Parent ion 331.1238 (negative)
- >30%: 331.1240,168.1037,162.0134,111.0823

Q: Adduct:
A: [M-H]-
Q: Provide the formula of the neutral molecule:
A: C16H20N4O2S
Q: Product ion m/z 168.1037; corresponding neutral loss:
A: C7H5N3S
Q: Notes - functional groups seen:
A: amide, alcohol, thiazole, pyrimidine
Q: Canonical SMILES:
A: C(NC(=O)c1cnc(-c2ncccn2)s1)C1(C)CCCCC1O
Q: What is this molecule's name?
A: N-[(2-hydroxy-1-methylcyclohexyl)methyl]-2-(pyrimidin-2-yl)-1,3-thiazole-5-carboxamide
Q: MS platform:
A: Bruker timsTOF Pro 2
Q: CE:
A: 20 eV
Q: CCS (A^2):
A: 185.3
